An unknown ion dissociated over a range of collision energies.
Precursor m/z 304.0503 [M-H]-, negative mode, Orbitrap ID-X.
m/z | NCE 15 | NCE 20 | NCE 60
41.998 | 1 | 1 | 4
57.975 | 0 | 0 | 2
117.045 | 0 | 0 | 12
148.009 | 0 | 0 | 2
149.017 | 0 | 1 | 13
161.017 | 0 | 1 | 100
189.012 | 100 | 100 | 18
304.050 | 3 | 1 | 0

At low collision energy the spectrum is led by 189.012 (C9H5N2OS-); at high energy, 161.017 (C8H5N2S-) takes over.
Formula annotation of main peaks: 189.012 C9H5N2OS-, 161.017 C8H5N2S-, 149.017 C7H5N2S-, 117.045 C7H5N2-. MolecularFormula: C12H11N5O3S. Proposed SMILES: COc1nonc1NC(=O)CSc1nc2ccccc2[nH]1.
